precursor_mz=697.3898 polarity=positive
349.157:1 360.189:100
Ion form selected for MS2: [2M+Na]+. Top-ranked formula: C17H27N3O4. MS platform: Bruker timsTOF Pro 2. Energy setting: 40 eV. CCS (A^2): 253.3.
